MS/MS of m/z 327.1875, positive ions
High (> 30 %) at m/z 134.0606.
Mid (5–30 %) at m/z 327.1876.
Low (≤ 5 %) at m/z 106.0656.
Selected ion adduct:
[M+H]+
Formula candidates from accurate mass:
C20H23FN2O (+2.4 ppm), C12H22N8O3 (-3.9 ppm), C12H27FN4O3S (+4.4 ppm), C13H20F2N8 (+7.1 ppm), C13H28FN2O4P (+9.7 ppm); 30 CHNOPSFCl formulas within 10 ppm
Anyone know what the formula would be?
C20H23FN2O
List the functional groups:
amide, benzene ring, pyridine, aryl fluoride
Output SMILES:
c1(CCC(=O)NCC2(c3ccc(F)cc3)CCCC2)ccccn1
MS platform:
Bruker timsTOF Pro 2
CE:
20 eV
Collision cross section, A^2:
176.2
